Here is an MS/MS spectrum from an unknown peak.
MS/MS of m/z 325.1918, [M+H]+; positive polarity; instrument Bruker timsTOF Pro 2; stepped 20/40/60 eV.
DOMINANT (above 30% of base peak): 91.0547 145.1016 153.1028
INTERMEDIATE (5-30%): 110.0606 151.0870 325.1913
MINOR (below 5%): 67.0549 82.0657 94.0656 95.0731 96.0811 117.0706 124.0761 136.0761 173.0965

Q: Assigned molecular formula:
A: C20H24N2O2
Q: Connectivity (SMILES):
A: O=C(C1CCCC1c1ccccc1)N1CCC(c2ncco2)CC1
